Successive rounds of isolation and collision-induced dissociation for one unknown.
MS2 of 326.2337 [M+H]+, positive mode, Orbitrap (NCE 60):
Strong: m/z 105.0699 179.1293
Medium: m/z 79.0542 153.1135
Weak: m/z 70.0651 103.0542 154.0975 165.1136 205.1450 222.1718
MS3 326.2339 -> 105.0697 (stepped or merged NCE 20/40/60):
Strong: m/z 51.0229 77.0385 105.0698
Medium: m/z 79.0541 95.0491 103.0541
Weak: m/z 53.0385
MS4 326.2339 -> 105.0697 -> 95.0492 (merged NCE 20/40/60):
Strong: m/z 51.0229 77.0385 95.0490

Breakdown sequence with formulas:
C19H28N5+ -(C11H19N5)-> C8H9+
FORMULA	C19H27N5
SMILES	Cc1cc(N(C)C)nc(N2CCN(C(C)c3ccccc3)CC2)n1
